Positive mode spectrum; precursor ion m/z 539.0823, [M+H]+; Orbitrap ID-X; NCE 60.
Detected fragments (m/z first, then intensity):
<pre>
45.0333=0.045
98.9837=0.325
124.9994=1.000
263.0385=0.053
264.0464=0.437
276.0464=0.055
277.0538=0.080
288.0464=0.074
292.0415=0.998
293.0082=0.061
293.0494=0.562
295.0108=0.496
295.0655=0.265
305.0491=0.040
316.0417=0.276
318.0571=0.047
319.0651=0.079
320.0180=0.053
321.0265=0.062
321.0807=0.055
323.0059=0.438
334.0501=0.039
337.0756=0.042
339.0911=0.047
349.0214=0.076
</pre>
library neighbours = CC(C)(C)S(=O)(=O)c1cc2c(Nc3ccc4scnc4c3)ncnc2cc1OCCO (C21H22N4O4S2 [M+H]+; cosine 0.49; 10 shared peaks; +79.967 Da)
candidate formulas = C20H23Cl2F2N4O5P (-0.2 ppm), C21H23N4O7PS2 (+0.8 ppm), C27H18Cl2F2N4O2 (-4.6 ppm); 378 CHNOPSFCl formulas within 5 ppm
formula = C21H23N4O7PS2
groups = sulfone; aniline nitrogen; phosphate; benzene ring; thiazole; pyrimidine
smiles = CC(C)(C)S(=O)(=O)c1cc2c(Nc3ccc4scnc4c3)ncnc2cc1OCCOP(=O)(O)O
